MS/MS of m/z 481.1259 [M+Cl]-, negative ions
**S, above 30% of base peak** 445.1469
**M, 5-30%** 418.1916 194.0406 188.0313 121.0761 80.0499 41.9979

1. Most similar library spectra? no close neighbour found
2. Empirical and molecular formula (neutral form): C22H21F3N4O3
3. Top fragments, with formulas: 80.0499 C5H6N-, 41.9979 CNO-
4. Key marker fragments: 41.9979 = cyanate
5. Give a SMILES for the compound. O=C(NCc1ccco1)c1cc(C2CCN(C(=O)c3cccc(C(F)(F)F)c3)CC2)[nH]n1
6. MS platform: Orbitrap ID-X
7. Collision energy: merged NCE 15/20/60
